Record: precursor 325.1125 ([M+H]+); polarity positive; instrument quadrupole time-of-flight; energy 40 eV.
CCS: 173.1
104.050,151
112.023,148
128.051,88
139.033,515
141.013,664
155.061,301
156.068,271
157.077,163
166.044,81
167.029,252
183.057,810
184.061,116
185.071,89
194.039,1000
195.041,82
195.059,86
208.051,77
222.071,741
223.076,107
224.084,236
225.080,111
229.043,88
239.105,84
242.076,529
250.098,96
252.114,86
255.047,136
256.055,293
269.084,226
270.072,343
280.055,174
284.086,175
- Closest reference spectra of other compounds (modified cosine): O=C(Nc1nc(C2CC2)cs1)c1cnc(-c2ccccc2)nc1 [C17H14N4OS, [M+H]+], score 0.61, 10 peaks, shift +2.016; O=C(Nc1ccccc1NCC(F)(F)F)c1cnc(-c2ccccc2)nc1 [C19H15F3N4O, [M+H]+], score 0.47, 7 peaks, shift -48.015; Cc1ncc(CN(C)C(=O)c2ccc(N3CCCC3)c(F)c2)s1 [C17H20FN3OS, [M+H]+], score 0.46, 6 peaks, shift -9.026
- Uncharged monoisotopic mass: 324.1045
- what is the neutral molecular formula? C17H16N4OS
- Annotated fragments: 167.029 C7H7N2OS+, 156.068 C10H8N2+, 155.061 C10H7N2+, 141.013 C5H5N2OS+, 139.033 C6H7N2S+
- Substructures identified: amide, benzene ring, thiazole, pyrimidine
- Deduced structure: c1ccc(-c2ncc(C(=O)N(CC)c3nc(C)cs3)cn2)cc1
